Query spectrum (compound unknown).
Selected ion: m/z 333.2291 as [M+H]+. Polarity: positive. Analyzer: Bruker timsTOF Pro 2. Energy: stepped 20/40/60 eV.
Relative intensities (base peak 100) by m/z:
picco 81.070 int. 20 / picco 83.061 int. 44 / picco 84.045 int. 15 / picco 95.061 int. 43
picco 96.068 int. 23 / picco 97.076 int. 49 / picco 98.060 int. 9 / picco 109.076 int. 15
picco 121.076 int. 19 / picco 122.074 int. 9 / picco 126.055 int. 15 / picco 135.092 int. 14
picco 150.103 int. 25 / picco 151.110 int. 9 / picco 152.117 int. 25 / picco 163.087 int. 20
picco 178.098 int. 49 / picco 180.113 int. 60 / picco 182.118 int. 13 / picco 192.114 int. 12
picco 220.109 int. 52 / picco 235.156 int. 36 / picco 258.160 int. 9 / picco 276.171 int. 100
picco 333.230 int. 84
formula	C18H28N4O2
smiles	Cn1ccnc1C1C(NC2COC(C)(C)C2)CCC(=O)N1C1CC1
